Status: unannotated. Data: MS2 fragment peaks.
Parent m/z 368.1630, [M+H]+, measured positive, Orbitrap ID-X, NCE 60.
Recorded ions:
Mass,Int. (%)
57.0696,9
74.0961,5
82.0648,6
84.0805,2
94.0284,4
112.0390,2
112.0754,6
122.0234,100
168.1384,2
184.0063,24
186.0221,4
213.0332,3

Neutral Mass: 367.1566
Precursor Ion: C17H26N3O4S+
Fragments: 186.0221 C7H8NO3S+, 184.0063 C7H6NO3S+, 112.0754 C6H10NO+, 82.0648 C5H8N+, 74.0961 C4H12N+, 57.0696 C4H9+
Diagnostic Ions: 84.0805 = tetrahydropyridinium (piperidine type), 57.0696 = butyl cation
Formula: C17H25N3O4S
Rdbe: 7
Groups: amide; pyridine; piperidine
Smiles: CC(C)CNC(=O)C1CCN(C(=O)c2ccc(S(C)(=O)=O)nc2)CC1
